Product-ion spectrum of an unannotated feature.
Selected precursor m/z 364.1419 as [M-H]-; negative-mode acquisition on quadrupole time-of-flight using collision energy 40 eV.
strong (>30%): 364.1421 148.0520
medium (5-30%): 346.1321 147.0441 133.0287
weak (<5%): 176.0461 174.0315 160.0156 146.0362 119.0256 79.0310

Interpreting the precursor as [M-H]- gives M = 364.1419 + 1.0073, i.e. 365.1492 Da.
Elemental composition C19H19N5O3 (+1.1 ppm, RDBE 13), picked from 72 formulas within 10 ppm.
With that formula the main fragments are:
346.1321 C19H16N5O2-, loss of water (H2O)
176.0461 C8H6N3O2-, loss of C11H12N2O
174.0315 C8H4N3O2-, loss of C11H14N2O
148.0520 C7H6N3O-, loss of C12H12N2O2
146.0362 C7H4N3O-, loss of C12H14N2O2
Verdict: Cn1ncc2c(O)c(C(=O)NCc3cccc(N4CCCC4=O)c3)cnc21 (formula C19H19N5O3).
